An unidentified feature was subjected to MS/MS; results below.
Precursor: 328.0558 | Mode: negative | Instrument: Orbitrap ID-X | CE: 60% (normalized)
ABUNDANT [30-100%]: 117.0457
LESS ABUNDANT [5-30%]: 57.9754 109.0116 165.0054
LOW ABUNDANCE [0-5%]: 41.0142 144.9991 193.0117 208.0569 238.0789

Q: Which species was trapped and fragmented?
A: [M-H]-
Q: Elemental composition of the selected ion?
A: C16H11FN3O2S-
Q: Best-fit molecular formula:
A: C16H12FN3O2S
Q: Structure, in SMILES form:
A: O=C(O)CSc1nnc(-c2ccc(F)cc2)n1-c1ccccc1
